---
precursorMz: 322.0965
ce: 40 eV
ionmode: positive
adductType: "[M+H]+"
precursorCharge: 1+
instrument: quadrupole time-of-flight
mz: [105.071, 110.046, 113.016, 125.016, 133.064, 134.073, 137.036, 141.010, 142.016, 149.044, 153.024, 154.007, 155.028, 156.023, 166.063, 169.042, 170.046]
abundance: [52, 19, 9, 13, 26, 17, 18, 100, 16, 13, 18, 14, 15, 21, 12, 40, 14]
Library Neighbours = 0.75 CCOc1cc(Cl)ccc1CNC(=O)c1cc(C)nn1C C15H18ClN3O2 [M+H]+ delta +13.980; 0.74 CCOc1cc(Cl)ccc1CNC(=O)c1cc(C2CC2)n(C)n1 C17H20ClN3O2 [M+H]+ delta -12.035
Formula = C15H16ClN3O3
Precursor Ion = C15H17ClN3O3+
Fragments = 169.042 C9H10ClO+; 156.023 C7H7ClNO+; 155.028 C8H8ClO+; 154.007 C7H5ClNO+; 141.010 C7H6ClO+; 125.016 C7H6Cl+; 113.016 C6H6Cl+; 105.071 C8H9+
Diagnostic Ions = 125.016 = chlorobenzyl
Smiles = CCOc1cc(Cl)ccc1CNC(=O)c1ccc(=O)n(C)n1
